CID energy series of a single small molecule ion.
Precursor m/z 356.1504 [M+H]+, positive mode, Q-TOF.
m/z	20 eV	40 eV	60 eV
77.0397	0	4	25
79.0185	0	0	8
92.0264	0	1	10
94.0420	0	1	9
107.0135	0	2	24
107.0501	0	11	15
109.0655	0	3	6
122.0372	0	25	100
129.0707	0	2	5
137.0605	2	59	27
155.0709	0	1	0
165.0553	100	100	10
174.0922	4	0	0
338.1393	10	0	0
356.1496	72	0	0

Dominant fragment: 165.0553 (C9H9O3+) at low energy, 122.0372 (C7H6O2+) at high energy.
{"formula": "C20H21NO5", "smiles": "COc1cc(OC)cc(C(=O)N2CC(C(=O)O)C(c3ccccc3)C2)c1"}
